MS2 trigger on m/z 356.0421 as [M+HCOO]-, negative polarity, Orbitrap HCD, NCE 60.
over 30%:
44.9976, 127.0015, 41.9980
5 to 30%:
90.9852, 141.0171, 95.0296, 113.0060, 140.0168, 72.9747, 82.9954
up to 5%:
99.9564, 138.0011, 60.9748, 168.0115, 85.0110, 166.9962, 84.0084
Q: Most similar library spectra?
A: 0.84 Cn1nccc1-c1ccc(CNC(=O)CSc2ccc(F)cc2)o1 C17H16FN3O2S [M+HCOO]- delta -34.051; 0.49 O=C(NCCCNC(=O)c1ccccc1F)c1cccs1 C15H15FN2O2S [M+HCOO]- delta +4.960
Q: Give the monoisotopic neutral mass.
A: 311.0450
Q: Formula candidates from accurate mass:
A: C10H15Cl2N3O4 (-0.2 ppm), C13H10FNO7 (-0.7 ppm), C14H14FNO2S2 (-3.5 ppm); 32 CHNOPSFCl formulas within 5 ppm
Q: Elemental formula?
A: C14H14FNO2S2
Q: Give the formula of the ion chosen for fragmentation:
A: C15H15FNO4S2-
Q: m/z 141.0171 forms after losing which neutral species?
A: C8H9NO4S
Q: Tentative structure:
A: O=C(CSc1ccc(F)cc1)NCC(O)c1ccsc1
